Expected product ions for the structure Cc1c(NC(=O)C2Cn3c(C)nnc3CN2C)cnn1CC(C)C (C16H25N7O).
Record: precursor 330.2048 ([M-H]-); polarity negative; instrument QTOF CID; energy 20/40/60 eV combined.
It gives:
{"peakList": [[330.2041, 1.00, "C16H24N7O-"], [235.1583, 0.13, "C12H19N4O-"], [165.0727, 0.05], [151.0985, 0.21, "C7H11N4-"], [123.0660, 0.50, "C5H7N4-"], [107.0359, 0.03, "C4H3N4-"], [96.0568, 0.02, "C4H6N3-"], [95.0478, 0.17]]}
CCS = 209.1
